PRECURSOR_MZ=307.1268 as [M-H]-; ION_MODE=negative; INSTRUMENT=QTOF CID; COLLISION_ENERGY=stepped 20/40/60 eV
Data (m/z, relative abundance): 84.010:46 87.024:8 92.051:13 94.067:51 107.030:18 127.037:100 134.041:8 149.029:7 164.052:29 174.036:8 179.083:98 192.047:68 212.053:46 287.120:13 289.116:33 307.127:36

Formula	C16H18F2N2O2
Smiles	N#CC1(C(=O)NCC(O)Cc2ccc(F)cc2F)CCCC1
